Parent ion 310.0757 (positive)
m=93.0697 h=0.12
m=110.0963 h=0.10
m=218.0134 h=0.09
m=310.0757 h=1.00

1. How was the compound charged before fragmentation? [M+H]+
2. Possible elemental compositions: C16H17Cl2NO (-1.0 ppm), C11H14ClF2N3O3 (-2.4 ppm), C12H9F2N5O3 (+3.5 ppm), C10H15NO10 (-3.8 ppm), C10H11F4N5S (+4.2 ppm); 27 CHNOPSFCl formulas within 5 ppm
3. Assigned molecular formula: C16H17Cl2NO
4. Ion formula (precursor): C16H18Cl2NO+
5. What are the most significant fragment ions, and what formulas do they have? 218.0134 C9H10Cl2NO+; 110.0963 C7H12N+; 93.0697 C7H9+
6. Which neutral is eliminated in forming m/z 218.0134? C7H8
7. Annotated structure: O=C(CCc1ccc(Cl)cc1Cl)N1C2C=CCC1CC2
8. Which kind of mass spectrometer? Orbitrap ID-X
9. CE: NCE 20
